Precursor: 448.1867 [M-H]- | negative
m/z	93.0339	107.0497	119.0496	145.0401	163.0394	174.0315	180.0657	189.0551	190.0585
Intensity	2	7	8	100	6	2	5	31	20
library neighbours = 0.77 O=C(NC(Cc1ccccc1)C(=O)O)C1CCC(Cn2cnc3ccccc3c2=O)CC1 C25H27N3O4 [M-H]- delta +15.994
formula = C25H27N3O5
smiles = O=C(NC(Cc1ccc(O)cc1)C(=O)O)C1CCC(Cn2cnc3ccccc3c2=O)CC1
instrument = Orbitrap ID-X
collision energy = NCE 60%
